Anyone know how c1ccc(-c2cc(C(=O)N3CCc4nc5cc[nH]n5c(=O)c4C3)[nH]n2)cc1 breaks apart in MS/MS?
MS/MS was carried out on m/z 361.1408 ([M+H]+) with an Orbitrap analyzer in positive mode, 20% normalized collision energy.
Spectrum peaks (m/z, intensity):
162.066 4 C8H8N3O+
174.066 100 C9H8N3O+
188.082 23 C10H10N3O+
189.066 7
191.093 7 C9H11N4O+
361.140 32 C19H17N6O2+
